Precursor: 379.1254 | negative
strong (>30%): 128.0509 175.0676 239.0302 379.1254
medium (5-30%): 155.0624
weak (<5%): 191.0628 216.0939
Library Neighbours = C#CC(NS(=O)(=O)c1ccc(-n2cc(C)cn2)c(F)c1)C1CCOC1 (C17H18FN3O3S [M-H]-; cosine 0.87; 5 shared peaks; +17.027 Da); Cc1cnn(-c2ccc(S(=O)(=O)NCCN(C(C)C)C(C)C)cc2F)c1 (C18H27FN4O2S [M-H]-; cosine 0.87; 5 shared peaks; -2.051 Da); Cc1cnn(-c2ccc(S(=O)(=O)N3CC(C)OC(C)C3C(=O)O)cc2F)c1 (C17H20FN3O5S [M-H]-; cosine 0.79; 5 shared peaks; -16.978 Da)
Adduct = [M-H]-
Candidate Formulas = C17H21FN4O3S (+2.2 ppm), C18H14F2N8 (+4.5 ppm), C12H16N10O5 (+5.7 ppm), C13H25Cl2F3N4O (-8.1 ppm); 131 CHNOPSFCl formulas within 10 ppm
Formula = C17H21FN4O3S
Smiles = Cc1cnn(-c2ccc(S(=O)(=O)NC3CCN(C(C)C)C3=O)cc2F)c1
Name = 3-fluoro-4-(4-methyl-1H-pyrazol-1-yl)-N-[2-oxo-1-(propan-2-yl)pyrrolidin-3-yl]benzene-1-sulfonamide
Instrument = Bruker timsTOF Pro 2
Collision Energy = stepped 20/40/60 eV
Ccs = 195.9
